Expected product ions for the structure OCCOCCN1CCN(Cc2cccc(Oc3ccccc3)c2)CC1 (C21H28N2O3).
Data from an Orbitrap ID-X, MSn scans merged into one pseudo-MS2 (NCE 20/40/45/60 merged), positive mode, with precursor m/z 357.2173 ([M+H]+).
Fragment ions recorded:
strong (>30%): 139.0542 [C11H7+] 152.0621 [C12H8+] 153.0699 [C12H9+] 168.0570 [C12H8O+] 183.0805 [C13H11O+]
medium (5-30%): 84.0681 [C4H8N2+] 99.0915 [C5H11N2+] 111.0916 [C6H11N2+] 112.0995 [C6H12N2+] 115.0542 [C9H7+] 128.0620 [C10H8+] 154.0777 [C12H10+] 163.0543 [C13H7+] 165.0700 [C13H9+] 173.1286 [C8H17N2O2+] 181.0649 [C13H9O+]
